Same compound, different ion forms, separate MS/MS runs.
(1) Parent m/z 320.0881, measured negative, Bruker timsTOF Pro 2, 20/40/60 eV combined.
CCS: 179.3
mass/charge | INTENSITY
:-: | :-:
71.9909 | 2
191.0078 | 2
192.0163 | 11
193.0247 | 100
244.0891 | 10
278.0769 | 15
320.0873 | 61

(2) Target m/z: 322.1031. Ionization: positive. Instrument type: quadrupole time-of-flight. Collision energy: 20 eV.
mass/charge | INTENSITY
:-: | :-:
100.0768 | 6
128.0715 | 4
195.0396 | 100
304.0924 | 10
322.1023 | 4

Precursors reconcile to 321.0954 from 320.0881 as [M-H]-; 321.0958 from 322.1031 as [M+H]+.
1. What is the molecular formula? C15H16FN3O2S
2. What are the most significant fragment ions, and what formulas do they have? from the [M+H]+ precursor, 304.0924 C15H15FN3OS+; 195.0396 C9H8FN2S+; 128.0715 C6H10NO2+; 100.0768 C5H10NO+
3. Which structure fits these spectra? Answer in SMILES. CC(=O)NC(C)(C)C(=O)Nc1nc(-c2ccc(F)cc2)cs1
